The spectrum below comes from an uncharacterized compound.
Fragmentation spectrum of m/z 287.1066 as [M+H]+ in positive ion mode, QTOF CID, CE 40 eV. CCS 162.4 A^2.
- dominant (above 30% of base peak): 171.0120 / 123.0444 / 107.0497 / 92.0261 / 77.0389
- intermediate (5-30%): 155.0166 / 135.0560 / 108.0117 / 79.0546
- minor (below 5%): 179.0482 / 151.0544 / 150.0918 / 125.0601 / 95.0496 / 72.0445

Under [M+H]+, neutral M equals 287.1066 - 1.0073 = 286.0993 Da.
Taking C12H18N2O4S from the 42 candidates at 10 ppm (+2.1 ppm error, RDBE 5).
Major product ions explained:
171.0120 C7H7O3S+, loss of C5H12N2O
155.0166 C7H7O2S+, loss of C5H12N2O2
107.0497 C7H7O+, loss of C5H12N2O3S
92.0261 C6H4O+, loss of C6H15N2O3S
77.0389 C6H5+, loss of C6H14N2O4S; phenyl
Top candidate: 2-(4-methoxybenzenesulfonamido)-N,N-dimethylpropanamide, C12H18N2O4S, SMILES COc1ccc(S(=O)(=O)NC(C)C(=O)N(C)C)cc1
